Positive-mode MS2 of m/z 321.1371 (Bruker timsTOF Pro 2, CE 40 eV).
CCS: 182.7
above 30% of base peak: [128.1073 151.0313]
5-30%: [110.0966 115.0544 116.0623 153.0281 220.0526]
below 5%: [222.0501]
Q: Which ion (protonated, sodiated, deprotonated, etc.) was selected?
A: [M+H]+
Q: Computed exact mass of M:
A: 320.1292
Q: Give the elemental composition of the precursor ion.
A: C17H22ClN2O2+
Q: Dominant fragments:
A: 220.0526 C12H11ClNO+, 128.1073 C7H14NO+, 110.0966 C7H12N+
Q: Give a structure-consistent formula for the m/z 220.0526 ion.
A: C12H11ClNO+
Q: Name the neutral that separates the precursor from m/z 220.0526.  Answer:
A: C5H11NO
Q: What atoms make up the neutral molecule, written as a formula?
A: C17H21ClN2O2
Q: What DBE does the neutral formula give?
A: 8
Q: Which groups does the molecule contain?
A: alcohol, tertiary amine, benzene ring, pyrrolidine, aryl chloride
Q: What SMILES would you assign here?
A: Cc1nc(C(C)N2CC(C)C(O)C2)oc1-c1ccc(Cl)cc1
Q: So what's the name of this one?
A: 1-{1-[5-(4-chlorophenyl)-4-methyl-1,3-oxazol-2-yl]ethyl}-4-methylpyrrolidin-3-ol
